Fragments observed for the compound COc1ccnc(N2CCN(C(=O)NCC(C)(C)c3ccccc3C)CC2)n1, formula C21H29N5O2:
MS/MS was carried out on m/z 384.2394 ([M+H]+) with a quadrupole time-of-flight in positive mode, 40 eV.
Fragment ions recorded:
152.082 999
195.125 410
221.104 191
178.098 101
179.094 82
126.067 45
105.071 39
109.041 25
Collision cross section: 186.9
